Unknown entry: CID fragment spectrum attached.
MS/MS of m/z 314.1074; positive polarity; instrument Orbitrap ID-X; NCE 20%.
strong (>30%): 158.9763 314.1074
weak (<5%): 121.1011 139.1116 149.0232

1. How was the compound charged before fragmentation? [M+H]+
2. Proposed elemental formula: C16H21Cl2NO
3. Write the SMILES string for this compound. O=C(CCC1CCCCC1)NCc1ccc(Cl)c(Cl)c1
